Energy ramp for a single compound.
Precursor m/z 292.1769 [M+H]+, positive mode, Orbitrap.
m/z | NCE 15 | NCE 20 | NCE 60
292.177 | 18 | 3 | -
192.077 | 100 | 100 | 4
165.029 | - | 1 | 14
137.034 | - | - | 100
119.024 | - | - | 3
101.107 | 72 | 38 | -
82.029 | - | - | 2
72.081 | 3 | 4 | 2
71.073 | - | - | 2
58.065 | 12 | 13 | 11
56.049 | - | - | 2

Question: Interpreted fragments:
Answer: 192.077 C9H10N3O2+, 101.107 C5H13N2+, 58.065 C3H8N+
Question: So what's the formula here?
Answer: C14H21N5O2
Question: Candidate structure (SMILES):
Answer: C(=O)(c1cc(NC(=O)N2CC(N(C)C)C2)ccn1)N(C)C
